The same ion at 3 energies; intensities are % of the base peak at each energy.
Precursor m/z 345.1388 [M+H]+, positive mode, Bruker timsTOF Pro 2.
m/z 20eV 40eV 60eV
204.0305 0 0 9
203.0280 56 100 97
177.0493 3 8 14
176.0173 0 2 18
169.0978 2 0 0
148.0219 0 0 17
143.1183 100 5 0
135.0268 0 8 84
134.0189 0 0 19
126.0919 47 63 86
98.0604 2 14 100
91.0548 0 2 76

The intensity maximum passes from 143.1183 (C7H15N2O+) at low energy to 98.0604 (C5H8NO+) at high energy.
- For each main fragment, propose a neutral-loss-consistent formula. 203.0280 C10H7N2OS+; 177.0493 C9H9N2S+; 143.1183 C7H15N2O+; 126.0919 C7H12NO+; 98.0604 C5H8NO+
- Which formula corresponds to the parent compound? C17H20N4O2S
- Structure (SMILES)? O=C(NCCCN1CCCC1=O)Nc1nc(-c2ccccc2)cs1
- Identify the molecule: 3-[3-(2-oxopyrrolidin-1-yl)propyl]-1-(4-phenyl-1,3-thiazol-2-yl)urea
